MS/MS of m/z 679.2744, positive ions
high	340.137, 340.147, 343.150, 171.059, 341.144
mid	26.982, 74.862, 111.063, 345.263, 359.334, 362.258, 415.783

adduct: [2M+H]+
neutral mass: 339.1331
formula: C17H17N5O3
groups: amide, benzene ring, pyrazole
smiles: Cc1nnc(COC2CN(C(=O)c3c[nH]nc3-c3ccccc3)C2)o1
instrument: Bruker timsTOF Pro 2
collision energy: 40 eV
ccs: 241.2
